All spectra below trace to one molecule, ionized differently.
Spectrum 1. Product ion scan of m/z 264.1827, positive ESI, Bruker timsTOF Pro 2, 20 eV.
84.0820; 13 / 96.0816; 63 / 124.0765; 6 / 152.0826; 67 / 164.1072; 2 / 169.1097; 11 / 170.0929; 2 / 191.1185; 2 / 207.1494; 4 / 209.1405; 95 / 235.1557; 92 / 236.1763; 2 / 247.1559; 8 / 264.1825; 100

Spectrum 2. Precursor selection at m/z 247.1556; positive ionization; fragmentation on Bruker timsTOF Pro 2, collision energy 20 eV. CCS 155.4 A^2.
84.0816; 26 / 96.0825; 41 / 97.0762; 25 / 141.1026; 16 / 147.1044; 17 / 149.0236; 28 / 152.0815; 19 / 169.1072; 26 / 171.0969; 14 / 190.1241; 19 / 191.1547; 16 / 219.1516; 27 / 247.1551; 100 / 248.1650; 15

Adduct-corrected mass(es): 263.1754 from 264.1827 as [M+H]+, 263.1749 from 247.1556 as [M+H-NH3]+.
Formula: C13H21N5O
Fragments: from the [M+H-NH3]+ precursor, 169.1072 C7H13N4O+; 152.0815 C7H10N3O+; 97.0762 C5H9N2+; 96.0825 C6H10N+; 84.0816 C5H10N+
Smiles: CCc1c(C(=O)NC2CC3(C2)CC3N)nnn1CC
